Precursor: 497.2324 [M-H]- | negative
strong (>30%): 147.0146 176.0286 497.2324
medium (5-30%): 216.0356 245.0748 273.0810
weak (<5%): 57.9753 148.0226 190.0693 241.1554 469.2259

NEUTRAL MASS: 498.2413
FORMULA: C25H34N6O3S
SMILES: CNC(C)C(=O)NC(C(=O)N1CCCC1C(=O)Nc1snnc1-c1ccccc1)C1CCCCC1
INSTRUMENT: Orbitrap ID-X
COLLISION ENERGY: NCE 20/30/60 merged
